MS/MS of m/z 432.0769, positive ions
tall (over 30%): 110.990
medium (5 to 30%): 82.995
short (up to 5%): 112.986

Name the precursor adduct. [M+H]+
Neutral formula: C18H17ClF3N3O2S
Which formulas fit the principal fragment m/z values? 110.990 C5H3OS+, 82.995 C4H3S+
Structural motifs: amide, tertiary amine, benzene ring, piperazine, thiophene, trifluoromethyl, aryl chloride
Give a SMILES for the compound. O=C(CN1CCN(C(=O)c2ccsc2)CC1)Nc1cc(C(F)(F)F)ccc1Cl
Instrument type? Bruker timsTOF Pro 2
Collision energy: 60 eV
Collision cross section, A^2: 206.3
